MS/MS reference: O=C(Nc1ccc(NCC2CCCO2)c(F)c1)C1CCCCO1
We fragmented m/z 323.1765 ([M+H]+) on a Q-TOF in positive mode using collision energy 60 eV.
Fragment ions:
strong (>30%): 85.065 [C5H9O+] 124.056 [C7H7FN+] 125.052 [C6H6FN2+] 126.059 [C6H7FN2+] 137.052 [C7H6FN2+] 139.067 [C7H8FN2+] 148.057 [C9H7FN+] 163.067 [C9H8FN2+] 165.046 [C8H6FN2O+]
medium (5-30%): 145.077 151.068 [C8H8FN2+] 163.031 [C8H4FN2O+]
